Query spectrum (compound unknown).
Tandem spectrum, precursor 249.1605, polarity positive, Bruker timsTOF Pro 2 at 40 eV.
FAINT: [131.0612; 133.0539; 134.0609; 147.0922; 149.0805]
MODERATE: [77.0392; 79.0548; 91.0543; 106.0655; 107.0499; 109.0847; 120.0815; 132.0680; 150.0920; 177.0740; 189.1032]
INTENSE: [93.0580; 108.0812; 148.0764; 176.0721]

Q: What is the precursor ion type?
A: [M+H]+
Q: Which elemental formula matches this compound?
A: C14H20N2O2
Q: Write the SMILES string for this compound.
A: CC(=O)Nc1cc(C(=O)N(C)C(C)C)ccc1C
